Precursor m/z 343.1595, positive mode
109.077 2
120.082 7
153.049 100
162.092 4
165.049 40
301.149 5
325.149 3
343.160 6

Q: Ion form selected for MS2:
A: [M+H]+
Q: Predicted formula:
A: C18H22N4OS
Q: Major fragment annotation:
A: 301.149 C16H21N4S+, 165.049 C8H9N2S+, 162.092 C10H12NO+, 153.049 C7H9N2S+, 120.082 C8H10N+
Q: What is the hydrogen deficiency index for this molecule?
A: 10
Q: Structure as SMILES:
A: CC(=O)Nc1ccc(CCNCc2c(C)nc3sc(C)cn23)cc1
Q: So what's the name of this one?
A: N-(4-{2-[({2,6-dimethylimidazo[2,1-b][1,3]thiazol-5-yl}methyl)amino]ethyl}phenyl)acetamide
Q: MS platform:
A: Bruker timsTOF Pro 2
Q: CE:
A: 40 eV
Q: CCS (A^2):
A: 170.6
